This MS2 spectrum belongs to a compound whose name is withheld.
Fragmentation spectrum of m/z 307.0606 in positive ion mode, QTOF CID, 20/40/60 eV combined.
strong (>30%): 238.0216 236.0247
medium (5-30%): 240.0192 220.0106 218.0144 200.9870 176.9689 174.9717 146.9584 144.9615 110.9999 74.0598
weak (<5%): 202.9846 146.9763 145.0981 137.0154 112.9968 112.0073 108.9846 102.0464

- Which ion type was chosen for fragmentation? [M+H]+
- Anyone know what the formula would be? C12H16Cl2N2O3
- Annotation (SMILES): O=C(NCC)NCC(O)COc1cccc(Cl)c1Cl
- Which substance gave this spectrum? 1-[3-(2,3-dichlorophenoxy)-2-hydroxypropyl]-3-ethylurea
